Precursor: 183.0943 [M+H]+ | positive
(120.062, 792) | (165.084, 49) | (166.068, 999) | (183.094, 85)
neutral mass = 182.0867
formula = C6H12F2N2O2
smiles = NCCCC(N)(C(=O)O)C(F)F
name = Eflornithine
instrument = Orbitrap ID-X
collision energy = NCE 20%
